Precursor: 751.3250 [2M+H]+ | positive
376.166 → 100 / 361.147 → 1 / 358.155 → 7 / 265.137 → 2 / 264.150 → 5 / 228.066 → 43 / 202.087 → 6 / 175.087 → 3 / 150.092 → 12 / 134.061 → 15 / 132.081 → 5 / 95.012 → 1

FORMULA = C22H21N3O3
SMILES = Cc1ccc(C(=O)Nc2cccc3c2CCN3C)cc1NC(=O)c1ccco1
INSTRUMENT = Bruker timsTOF Pro 2
COLLISION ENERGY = 60 eV
CCS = 275.2
